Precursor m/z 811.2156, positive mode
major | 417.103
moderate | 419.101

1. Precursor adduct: [2M+Na]+
2. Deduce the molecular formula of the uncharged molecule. C17H22N4O3S2
3. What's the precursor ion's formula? C34H44N8NaO6S4+
4. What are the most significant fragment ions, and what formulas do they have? 417.103 C17H22N4NaO3S2+
5. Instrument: Bruker timsTOF Pro 2
6. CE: 20 eV
7. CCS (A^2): 258.0
